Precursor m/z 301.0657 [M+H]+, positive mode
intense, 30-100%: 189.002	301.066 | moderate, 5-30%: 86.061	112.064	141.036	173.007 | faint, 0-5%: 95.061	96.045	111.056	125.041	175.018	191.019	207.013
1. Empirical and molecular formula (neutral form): C12H13FN2O4S
2. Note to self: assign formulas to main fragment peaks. 191.019 C7H8FO3S+, 189.002 C7H6FO3S+, 173.007 C7H6FO2S+, 125.041 C7H6FO+, 112.064 C5H8N2O+
3. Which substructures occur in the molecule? methoxy; sulfonamide; benzene ring; aryl fluoride
4. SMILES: COc1ccc(S(=O)(=O)Nc2onc(C)c2C)c(F)c1
5. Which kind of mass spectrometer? Bruker timsTOF Pro 2
6. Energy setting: 20 eV
7. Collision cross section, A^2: 166.0
